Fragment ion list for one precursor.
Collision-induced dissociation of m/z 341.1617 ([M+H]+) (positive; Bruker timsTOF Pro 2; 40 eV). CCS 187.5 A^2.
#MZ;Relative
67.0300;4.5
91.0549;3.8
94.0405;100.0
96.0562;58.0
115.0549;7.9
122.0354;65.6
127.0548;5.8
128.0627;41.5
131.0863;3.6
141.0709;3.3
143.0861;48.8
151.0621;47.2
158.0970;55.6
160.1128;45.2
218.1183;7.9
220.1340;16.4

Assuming [M+H]+, subtracting the adduct gives 341.1617 - 1.0073 = 340.1544 Da for the neutral.
Against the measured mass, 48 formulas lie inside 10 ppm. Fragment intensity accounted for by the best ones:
C11H20N10OS +0.6 ppm, 100%
C15H21FN4O4 -0.8 ppm, 100%
C18H20N4O3 +2.6 ppm, 100%
C13H21ClN8O +5.1 ppm, 100%
C12H21N8O2P +5.6 ppm, 100%
Tie-break: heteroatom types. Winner C18H20N4O3 (+2.6 ppm, RDBE 11); runner-up C11H20N10OS needs more element kinds.
Candidate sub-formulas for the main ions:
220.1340 C13H18NO2+, loss of C5H3N3O
160.1128 C11H14N+, loss of C7H7N3O3
158.0970 C11H12N+, loss of C7H9N3O3
151.0621 C6H7N4O+, loss of C12H14O2
143.0861 C11H11+, loss of C7H10N4O3
128.0627 C10H8+, loss of C8H13N4O3
122.0354 C5H4N3O+, loss of C13H17NO2
96.0562 C4H6N3+, loss of C14H15NO3
94.0405 C4H4N3+, loss of C14H17NO3
Possible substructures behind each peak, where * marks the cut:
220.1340 *N1CCC(C(=O)OC)(c2ccccc2)CC1
160.1128 *N1CCC(*)(c2ccccc2)CC1
158.0970 *N1CCC(*)(c2ccccc2)CC1
122.0354 *C(=O)c1nccnc1N
Pretty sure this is COC(=O)C1(c2ccccc2)CCN(C(=O)c2nccnc2N)CC1 - formula checks out as C18H20N4O3.
